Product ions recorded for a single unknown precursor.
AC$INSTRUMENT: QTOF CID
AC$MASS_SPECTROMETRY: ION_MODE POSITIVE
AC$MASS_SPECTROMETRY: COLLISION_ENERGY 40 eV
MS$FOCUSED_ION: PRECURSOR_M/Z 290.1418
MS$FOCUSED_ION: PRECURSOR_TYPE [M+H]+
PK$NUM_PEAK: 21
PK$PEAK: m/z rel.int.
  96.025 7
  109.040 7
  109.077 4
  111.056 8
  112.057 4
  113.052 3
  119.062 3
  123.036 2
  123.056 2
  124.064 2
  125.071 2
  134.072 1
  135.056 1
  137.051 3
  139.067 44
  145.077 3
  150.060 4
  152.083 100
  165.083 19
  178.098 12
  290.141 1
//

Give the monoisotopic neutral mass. 289.1339
Annotate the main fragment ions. 165.083 C9H10FN2+; 152.083 C7H10N3O+; 139.067 C7H8FN2+
What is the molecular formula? C14H16FN5O
Total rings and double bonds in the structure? 9
Moieties: phenol, aniline nitrogen, pyridine, piperazine, pyrimidine, aryl fluoride
Putative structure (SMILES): Cc1cc(O)nc(N2CCN(c3ncccc3F)CC2)n1
What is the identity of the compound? 2-[4-(3-fluoropyridin-2-yl)piperazin-1-yl]-6-methylpyrimidin-4-ol
